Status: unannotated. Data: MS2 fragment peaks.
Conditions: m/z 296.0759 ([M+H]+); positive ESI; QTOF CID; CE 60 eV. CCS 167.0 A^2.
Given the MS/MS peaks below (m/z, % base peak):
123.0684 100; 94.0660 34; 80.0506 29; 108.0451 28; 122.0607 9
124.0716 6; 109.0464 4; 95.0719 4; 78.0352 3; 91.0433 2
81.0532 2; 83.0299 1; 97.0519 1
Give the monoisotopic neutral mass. 295.0678
Calculated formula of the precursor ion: C14H15FNO3S+
Give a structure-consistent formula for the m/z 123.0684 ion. C7H9NO+
Molecular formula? C14H14FNO3S
Which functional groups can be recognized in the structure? benzene ring, pyridine, aryl fluoride
Can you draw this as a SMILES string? Cn1ccc(CS(=O)(=O)Cc2ccccc2F)cc1=O
